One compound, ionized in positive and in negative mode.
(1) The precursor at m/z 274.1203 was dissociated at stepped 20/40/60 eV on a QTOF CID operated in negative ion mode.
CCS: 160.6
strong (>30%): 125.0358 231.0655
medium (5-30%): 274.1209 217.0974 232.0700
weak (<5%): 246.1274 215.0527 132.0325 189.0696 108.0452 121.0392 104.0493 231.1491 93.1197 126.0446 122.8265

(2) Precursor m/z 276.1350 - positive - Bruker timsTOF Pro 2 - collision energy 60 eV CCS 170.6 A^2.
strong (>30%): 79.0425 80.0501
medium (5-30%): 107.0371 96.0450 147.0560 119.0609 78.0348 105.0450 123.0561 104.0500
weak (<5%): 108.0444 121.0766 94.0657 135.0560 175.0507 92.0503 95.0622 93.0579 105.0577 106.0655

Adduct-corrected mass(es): 275.1276 from 274.1203 as [M-H]-; 275.1277 from 276.1350 as [M+H]+.
Formula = C14H17N3O3
Fragments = from the [M+H]+ precursor, 147.0560 C8H7N2O+, 107.0371 C6H5NO+, 96.0450 C5H6NO+, 80.0501 C5H6N+, 79.0425 C5H5N+
Name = N-(1-methyl-2,5-dioxopyrrolidin-3-yl)-N-propylpyridine-4-carboxamide
Smiles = CCCN(C(=O)c1ccncc1)C1CC(=O)N(C)C1=O
